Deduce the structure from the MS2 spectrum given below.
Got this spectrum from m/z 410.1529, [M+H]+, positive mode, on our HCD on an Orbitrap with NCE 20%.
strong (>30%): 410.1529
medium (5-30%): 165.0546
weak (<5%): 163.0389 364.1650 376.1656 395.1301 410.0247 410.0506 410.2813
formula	C22H23N3O3S
groups	amide, methoxy, thioether, benzene ring, pyrazole
smiles	COc1cccc(C(=O)Nc2c3c(nn2-c2cc(C)cc(C)c2)CSC3)c1OC
